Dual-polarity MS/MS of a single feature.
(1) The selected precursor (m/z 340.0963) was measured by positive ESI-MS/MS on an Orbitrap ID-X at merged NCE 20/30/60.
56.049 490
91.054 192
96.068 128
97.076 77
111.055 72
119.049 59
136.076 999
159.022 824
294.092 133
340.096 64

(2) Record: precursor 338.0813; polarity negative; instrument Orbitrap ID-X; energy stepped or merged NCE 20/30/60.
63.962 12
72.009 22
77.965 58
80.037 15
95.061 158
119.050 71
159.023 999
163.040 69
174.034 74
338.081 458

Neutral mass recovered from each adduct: 339.0890 from 340.0963 as [M+H]+, 339.0886 from 338.0813 as [M-H]-.
Give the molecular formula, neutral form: C14H17N3O5S
Determine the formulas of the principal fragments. from the [M+H]+ precursor, 294.092 C13H16N3O3S+; 159.022 C5H7N2O2S+; 136.076 C8H10NO+; 96.068 C5H8N2+; 91.054 C7H7+
Structure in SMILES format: Cc1c(S(=O)(=O)NC(Cc2ccc(O)cc2)C(=O)O)cnn1C
